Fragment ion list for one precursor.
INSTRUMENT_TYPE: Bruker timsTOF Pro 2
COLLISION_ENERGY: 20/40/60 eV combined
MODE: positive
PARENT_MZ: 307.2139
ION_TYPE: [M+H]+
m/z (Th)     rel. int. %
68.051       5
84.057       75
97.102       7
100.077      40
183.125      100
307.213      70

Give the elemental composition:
C16H26N4O2
Output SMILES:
COC1CC(c2nncn2C)N(C(=O)C2CCCCCC2)C1
